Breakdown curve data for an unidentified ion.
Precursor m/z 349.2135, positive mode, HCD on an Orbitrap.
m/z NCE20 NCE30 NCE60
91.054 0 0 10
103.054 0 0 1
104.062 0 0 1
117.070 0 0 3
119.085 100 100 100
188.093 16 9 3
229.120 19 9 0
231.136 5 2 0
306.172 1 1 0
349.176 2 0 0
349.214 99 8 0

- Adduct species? [M+H]+
- What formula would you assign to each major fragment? 229.120 C11H13N6+; 188.093 C9H10N5+; 119.085 C9H11+
- Suggest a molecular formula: C20H24N6
- Connectivity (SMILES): c1cc(C)cc(CN2CCN(c3ccc(-n4cccn4)nn3)CC2)c1C
